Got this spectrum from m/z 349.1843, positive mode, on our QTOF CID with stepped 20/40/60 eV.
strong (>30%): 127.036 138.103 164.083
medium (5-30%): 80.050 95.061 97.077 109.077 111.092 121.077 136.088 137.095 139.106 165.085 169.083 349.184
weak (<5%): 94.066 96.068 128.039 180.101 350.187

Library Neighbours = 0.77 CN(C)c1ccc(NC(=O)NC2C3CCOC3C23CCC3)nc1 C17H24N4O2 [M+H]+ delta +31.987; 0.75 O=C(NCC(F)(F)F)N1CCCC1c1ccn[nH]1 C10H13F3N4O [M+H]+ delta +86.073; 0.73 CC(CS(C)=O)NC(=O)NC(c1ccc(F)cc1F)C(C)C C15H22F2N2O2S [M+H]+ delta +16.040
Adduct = [M+H]+
Formula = C18H22F2N4O
Fragments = 169.083 C10H11F2+, 164.083 C8H10N3O+, 127.036 C7H5F2+, 121.077 C7H9N2+, 111.092 C6H11N2+, 109.077 C6H9N2+, 97.077 C5H9N2+
Smiles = Cc1cc(CNC(=O)NC(c2ccc(F)cc2F)C(C)C)nc(C)n1
